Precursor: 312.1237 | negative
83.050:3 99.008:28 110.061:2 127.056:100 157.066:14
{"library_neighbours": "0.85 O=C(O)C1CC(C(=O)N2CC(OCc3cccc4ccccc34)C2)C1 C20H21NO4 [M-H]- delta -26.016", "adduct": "[M-H]-", "neutral_mass": "313.1314", "formula": "C18H19NO4", "precursor_ion": "C18H18NO4-", "fragments": "157.066 C11H9O-, 127.056 C10H7-, 99.008 C4H3O3-", "smiles": "C(CC(=O)N1CC(OCc2cccc3ccccc23)C1)C(=O)O", "instrument": "Bruker timsTOF Pro 2", "collision_energy": "40 eV", "ccs": "187.5"}
